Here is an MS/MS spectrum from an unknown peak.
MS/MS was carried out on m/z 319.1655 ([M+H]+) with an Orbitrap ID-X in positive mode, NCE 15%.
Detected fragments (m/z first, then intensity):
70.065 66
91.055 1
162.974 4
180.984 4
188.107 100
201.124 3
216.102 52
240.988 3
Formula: C17H22N2O4
Smiles: CCOC(=O)CNC(=O)C1CCCN1C(=O)Cc1ccccc1
Name: Noopept
